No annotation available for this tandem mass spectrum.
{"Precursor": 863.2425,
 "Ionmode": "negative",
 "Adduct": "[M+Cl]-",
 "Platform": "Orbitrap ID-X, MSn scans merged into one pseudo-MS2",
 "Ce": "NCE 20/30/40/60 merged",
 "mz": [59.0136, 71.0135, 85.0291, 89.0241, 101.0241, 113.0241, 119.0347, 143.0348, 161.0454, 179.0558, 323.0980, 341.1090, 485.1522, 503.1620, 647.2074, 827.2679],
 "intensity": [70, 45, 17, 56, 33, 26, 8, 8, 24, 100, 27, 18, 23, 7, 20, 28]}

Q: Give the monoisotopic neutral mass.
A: 828.2747
Q: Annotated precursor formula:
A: C30H52ClO26-
Q: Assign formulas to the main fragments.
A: 179.0558 C6H11O6-; 89.0241 C3H5O3-; 59.0136 C2H3O2-
Q: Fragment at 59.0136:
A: C2H3O2-
Q: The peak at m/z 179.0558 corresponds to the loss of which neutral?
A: C24H41ClO20
Q: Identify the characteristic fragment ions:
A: 113.0241 = hexuronic-acid or hexose ring fragment, 59.0136 = acetate or sugar cross-ring ion
Q: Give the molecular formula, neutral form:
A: C30H52O26
Q: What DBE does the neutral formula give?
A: 5
Q: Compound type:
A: Carbohydrates and carbohydrate conjugates
Q: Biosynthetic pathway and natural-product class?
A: Carbohydrates / Saccharides / Polysaccharides
Q: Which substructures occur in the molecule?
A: alcohol, glycoside
Q: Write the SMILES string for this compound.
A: OCC1OC(OC2(COC3(COC4(COC5(CO)OC(CO)C(O)C5O)OC(CO)C(O)C4O)OC(CO)C(O)C3O)OC(CO)C(O)C2O)C(O)C(O)C1O
Q: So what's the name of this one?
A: 1F-Fructofuranosylnystose
